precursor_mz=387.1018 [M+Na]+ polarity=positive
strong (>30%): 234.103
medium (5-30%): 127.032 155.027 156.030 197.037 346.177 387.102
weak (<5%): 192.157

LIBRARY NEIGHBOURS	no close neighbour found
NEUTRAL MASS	364.1125
CANDIDATE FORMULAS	C14H24N2O5S2 (-0.2 ppm), C17H21ClN4OS (+0.3 ppm), C9H23Cl2FN8S (-0.5 ppm), C15H20N6OS2 (-3.9 ppm); 59 CHNOPSFCl formulas within 5 ppm
FORMULA	C17H21ClN4OS
GROUPS	tertiary amine; urea; benzene ring; thiazole; aryl chloride
SMILES	Cc1nc(CN2CCCN(C(=O)Nc3cccc(Cl)c3)CC2)cs1
INSTRUMENT	Orbitrap ID-X
COLLISION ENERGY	merged NCE 20/30/60
